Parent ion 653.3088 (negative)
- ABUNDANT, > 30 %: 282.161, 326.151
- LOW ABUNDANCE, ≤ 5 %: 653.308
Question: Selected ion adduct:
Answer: [2M-H]-
Question: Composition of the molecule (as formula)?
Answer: C18H21N3O3
Question: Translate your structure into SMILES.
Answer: CC(C(=O)O)c1cccc(NC(=O)c2ccnn2C2CCCC2)c1
Question: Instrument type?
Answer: Bruker timsTOF Pro 2
Question: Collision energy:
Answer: 20 eV
Question: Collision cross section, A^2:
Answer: 264.1
